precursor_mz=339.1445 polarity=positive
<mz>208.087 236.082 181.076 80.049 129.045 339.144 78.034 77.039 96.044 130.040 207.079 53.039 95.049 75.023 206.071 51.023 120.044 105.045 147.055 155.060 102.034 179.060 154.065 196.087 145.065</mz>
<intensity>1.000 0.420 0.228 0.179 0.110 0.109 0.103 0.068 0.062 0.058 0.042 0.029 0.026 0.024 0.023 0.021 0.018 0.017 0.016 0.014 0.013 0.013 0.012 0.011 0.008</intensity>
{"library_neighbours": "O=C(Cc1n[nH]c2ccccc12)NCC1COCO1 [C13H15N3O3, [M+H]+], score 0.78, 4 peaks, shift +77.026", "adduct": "[M+H]+", "neutral_mass": "338.1379", "formula": "C18H18N4O3", "precursor_ion": "C18H19N4O3+", "diagnostic_ions": "77.039 = phenyl", "rdbe": "12", "smiles": "CCOC(=O)CNC(=O)Cn1c(-c2cccnc2)nc2ccccc21", "instrument": "Orbitrap ID-X, MSn scans merged into one pseudo-MS2", "collision_energy": "stepped or merged NCE 20/30/40/60"}
